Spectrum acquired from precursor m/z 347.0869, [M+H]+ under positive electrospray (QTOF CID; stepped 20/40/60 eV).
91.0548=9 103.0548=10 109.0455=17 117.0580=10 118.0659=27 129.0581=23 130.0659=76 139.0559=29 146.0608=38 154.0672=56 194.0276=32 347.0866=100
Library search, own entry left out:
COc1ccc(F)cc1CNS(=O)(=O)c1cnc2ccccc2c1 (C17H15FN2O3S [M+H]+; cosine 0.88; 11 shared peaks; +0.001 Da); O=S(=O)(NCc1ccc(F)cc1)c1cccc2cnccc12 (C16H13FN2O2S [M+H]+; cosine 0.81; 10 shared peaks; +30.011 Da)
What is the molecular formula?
C17H15FN2O3S
Which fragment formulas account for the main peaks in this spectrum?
154.0672 C8H9FNO+; 139.0559 C8H8FO+; 109.0455 C7H6F+
Which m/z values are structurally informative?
109.0455 = fluorobenzyl
Identify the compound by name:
N-[(3-fluoro-5-methoxyphenyl)methyl]quinoline-3-sulfonamide
Give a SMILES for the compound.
COc1cc(F)cc(CNS(=O)(=O)c2cnc3ccccc3c2)c1
